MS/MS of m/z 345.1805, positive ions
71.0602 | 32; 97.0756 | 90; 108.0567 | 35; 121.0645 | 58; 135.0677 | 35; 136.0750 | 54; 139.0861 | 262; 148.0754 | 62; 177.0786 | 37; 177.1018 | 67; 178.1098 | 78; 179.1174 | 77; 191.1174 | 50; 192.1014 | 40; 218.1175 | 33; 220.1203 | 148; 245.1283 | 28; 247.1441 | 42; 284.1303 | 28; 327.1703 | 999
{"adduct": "[M+H]+", "neutral_mass": "344.1736", "candidate_formulas": "C11H28N4O6S (+0.8 ppm), C19H24N2O4 (-1.1 ppm), C14H25ClN6O2 (+1.4 ppm), C12H24N8O2S (-3.1 ppm), C12H29FN4O2S2 (+4.7 ppm); 25 CHNOPSFCl formulas within 5 ppm", "formula": "C19H24N2O4", "fragments": "327.1703 C19H23N2O3+, 220.1203 C12H16N2O2+, 178.1098 C10H14N2O+, 139.0861 C7H11N2O+, 97.0756 C5H9N2+", "neutral_losses": "H2O (water) to 327.1703", "smiles": "Cc1ccccc1OCC(=O)N1CCN(CC(O)c2ccco2)CC1", "instrument": "Orbitrap ID-X", "collision_energy": "NCE 30%"}
